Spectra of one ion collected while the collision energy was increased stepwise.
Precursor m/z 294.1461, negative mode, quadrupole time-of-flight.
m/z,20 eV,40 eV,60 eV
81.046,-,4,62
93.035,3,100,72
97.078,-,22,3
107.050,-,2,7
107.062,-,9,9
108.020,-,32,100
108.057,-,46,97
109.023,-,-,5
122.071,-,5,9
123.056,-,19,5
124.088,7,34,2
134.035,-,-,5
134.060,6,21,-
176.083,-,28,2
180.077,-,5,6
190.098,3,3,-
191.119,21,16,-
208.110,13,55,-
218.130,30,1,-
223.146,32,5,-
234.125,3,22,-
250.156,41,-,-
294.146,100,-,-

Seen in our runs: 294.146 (C14H20N3O4-) tops the low-energy scan, 108.020 (C4H2N3O-) tops the high-energy scan.
1. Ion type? [M-H]-
2. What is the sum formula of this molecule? C14H21N3O4
3. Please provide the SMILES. N(C(=O)CC1(OC)CCC1)c1cnn(C(C)(C)C(=O)O)c1
